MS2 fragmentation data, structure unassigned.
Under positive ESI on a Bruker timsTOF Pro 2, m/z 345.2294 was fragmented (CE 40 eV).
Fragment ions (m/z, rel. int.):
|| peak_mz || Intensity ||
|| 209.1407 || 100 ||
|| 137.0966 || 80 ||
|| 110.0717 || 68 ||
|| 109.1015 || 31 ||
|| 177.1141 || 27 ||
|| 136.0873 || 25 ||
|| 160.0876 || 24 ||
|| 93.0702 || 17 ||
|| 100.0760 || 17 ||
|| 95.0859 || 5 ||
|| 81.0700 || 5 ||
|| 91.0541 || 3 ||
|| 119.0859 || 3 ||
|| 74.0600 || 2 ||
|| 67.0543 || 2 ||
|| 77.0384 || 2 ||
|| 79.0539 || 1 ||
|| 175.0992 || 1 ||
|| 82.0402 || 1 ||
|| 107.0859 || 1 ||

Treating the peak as [M+H]+ leaves a neutral of 345.2294 - 1.0073 = 344.2221 Da.
Considering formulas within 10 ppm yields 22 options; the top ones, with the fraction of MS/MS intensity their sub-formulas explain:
C16H29FN4O3 -0.7 ppm, 100%
C17H33N2O3P -2.2 ppm, 100%
C19H28N4O2 +2.6 ppm, 100%
C12H25FN10O +7.1 ppm, 100%
Equal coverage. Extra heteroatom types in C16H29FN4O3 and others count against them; C19H28N4O2 stands (+2.6 ppm, RDBE 8).
Interpretation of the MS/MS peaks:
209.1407 C10H17N4O+, loss of C9H12O
177.1141 C9H13N4+, loss of C10H16O2
160.0876 C9H10N3+, loss of C10H19NO2
137.0966 C9H13O+, loss of C10H16N4O
136.0873 C7H10N3+, loss of C12H19NO2
110.0717 C5H8N3+, loss of C14H21NO2
109.1015 C8H13+, loss of C11H16N4O2
100.0760 C5H10NO+, loss of C14H19N3O
93.0702 C7H9+, loss of C12H20N4O2
The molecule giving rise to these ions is COC1CC(c2nc(C3CC3)n[nH]2)N(C(=O)C=C2CCC(C)CC2)C1 (C19H28N4O2).
